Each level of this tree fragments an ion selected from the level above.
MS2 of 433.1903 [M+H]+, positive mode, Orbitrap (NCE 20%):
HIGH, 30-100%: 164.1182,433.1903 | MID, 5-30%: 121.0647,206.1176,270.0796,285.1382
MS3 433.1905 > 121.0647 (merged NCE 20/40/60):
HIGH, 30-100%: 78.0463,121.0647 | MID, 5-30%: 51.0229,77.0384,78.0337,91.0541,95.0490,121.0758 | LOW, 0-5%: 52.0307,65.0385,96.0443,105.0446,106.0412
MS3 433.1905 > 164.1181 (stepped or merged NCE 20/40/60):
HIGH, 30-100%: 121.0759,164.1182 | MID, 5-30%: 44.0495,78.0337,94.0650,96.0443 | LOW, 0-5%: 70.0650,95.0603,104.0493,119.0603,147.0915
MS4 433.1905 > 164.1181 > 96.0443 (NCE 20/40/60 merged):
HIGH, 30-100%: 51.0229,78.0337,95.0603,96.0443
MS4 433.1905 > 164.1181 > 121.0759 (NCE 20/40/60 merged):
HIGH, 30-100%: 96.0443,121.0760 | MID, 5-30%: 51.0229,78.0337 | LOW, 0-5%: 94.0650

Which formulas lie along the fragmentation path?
C21H29N4O4S+ -(C13H20N4O3S)-> C8H9O+
C21H29N4O4S+ -(C12H15NO4S)-> C9H14N3+ -(C2H5N)-> C7H9N2+
1. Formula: C21H28N4O4S
2. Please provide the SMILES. COc1ccc(CC(=O)NCCCS(=O)(=O)N2CCN(c3ccccn3)CC2)cc1
